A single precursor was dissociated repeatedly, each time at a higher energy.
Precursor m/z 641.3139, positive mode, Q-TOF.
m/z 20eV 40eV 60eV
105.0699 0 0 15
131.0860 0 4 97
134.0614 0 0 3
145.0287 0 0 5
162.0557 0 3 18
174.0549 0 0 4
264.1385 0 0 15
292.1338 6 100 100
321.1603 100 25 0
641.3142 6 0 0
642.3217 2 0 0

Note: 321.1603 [C20H21N2O2+] is the top peak at low CE, replaced by 292.1338 [C19H18NO2+] once the energy is high.
Question: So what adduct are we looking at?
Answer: [2M+H]+
Question: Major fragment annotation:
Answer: 321.1603 C20H21N2O2+; 292.1338 C19H18NO2+; 264.1385 C18H18NO+; 162.0557 C9H8NO2+; 131.0860 C10H11+; 105.0699 C8H9+
Question: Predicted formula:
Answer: C20H20N2O2
Question: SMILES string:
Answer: O=C1NCC(C(=O)N2CCCc3ccccc3C2)c2ccccc21
